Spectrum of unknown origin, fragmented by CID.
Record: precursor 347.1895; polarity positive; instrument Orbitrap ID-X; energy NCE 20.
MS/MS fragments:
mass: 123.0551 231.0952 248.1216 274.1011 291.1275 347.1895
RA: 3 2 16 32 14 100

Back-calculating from [M+H]+, 347.1895 - 1.0073 yields a neutral mass of 346.1822 Da.
Formula: C18H26N4OS, -1.5 ppm, RDBE 8 (one of 21 candidates at 5 ppm).
Candidate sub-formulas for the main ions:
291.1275 C14H19N4OS+, loss of butene (C4H8)
274.1011 C14H16N3OS+, loss of C4H11N
248.1216 C13H18N3S+, loss of C5H9NO
Each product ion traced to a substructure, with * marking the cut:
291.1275 *NC(=O)NCC1CCN(c2nc3ccccc3s2)CC1
274.1011 *C(=O)NCC1CCN(c2nc3ccccc3s2)CC1
248.1216 *NCC1CCN(c2nc3ccccc3s2)CC1
So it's CC(C)(C)NC(=O)NCC1CCN(c2nc3ccccc3s2)CC1, which fits C18H26N4OS.
